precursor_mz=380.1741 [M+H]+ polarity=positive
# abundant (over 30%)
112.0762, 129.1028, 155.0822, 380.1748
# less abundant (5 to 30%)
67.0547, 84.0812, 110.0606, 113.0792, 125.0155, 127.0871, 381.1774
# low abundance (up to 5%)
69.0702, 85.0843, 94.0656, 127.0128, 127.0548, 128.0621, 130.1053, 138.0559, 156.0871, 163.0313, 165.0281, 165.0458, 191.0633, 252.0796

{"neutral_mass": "379.1663", "candidate_formulas": "C19H26ClN3O3 (+1.5 ppm), C17H23ClFN7 (-5.1 ppm), C16H27ClF5NO (-8.7 ppm); 80 CHNOPSFCl formulas within 10 ppm", "formula": "C19H26ClN3O3", "rdbe": "8", "smiles": "NC(=O)C1CCN(C(=O)NCC2(c3cccc(Cl)c3)CCOCC2)CC1", "instrument": "Bruker timsTOF Pro 2", "collision_energy": "stepped 20/40/60 eV", "ccs": "185.4"}
